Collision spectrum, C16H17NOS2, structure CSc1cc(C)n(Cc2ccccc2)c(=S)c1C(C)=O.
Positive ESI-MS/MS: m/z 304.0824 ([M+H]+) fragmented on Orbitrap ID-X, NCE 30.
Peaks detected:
91.054 100
184.025 6
262.072 15
304.082 3
